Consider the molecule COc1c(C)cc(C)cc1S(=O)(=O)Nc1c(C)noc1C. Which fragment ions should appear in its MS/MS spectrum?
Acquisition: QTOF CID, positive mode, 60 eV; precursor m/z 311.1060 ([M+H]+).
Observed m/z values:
77.0396,43.2 C6H5+; 79.0549,20.2; 91.0551,100.0 C7H7+; 103.0550,26.9 C8H7+; 105.0707,13.4 C8H9+; 119.0498,6.4 C8H7O+
120.0577,15.0 C8H8O+; 135.0810,7.1 C9H11O+
Collision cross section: 170.9
